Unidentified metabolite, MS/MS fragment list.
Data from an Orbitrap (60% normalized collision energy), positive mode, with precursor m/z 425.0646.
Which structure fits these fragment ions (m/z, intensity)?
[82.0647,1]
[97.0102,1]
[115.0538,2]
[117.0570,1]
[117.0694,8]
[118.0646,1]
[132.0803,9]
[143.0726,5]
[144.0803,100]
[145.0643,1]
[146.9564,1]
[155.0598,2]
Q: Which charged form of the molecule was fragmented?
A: [M+H]+
Q: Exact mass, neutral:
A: 424.0585
Q: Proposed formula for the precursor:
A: C18H21N2O4S3+
Q: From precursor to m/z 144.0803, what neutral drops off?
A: C8H11NO4S3
Q: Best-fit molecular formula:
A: C18H20N2O4S3
Q: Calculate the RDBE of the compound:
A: 10
Q: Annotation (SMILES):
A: O=S1(=O)CC(NCCc2c[nH]c3ccccc23)C(S(=O)(=O)c2cccs2)C1
